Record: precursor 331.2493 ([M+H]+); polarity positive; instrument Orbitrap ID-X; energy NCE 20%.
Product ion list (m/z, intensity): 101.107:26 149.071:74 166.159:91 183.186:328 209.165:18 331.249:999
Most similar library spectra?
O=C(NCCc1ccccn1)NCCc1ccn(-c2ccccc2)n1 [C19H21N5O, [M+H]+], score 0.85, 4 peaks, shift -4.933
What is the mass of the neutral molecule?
330.2420
Candidate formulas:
C19H30N4O (+0.2 ppm), C19H38S2 (+1.6 ppm), C14H30F4N4 (+4.1 ppm), C17H35N2O2P (-4.8 ppm); 8 CHNOPSFCl formulas within 5 ppm
Proposed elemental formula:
C19H30N4O
Interpreted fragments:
183.186 C11H23N2+; 166.159 C11H20N+; 149.071 C8H9N2O+
Deduced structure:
Cc1ccc(NC(=O)NCC2CCCN2C2CCCCC2)c(C)n1
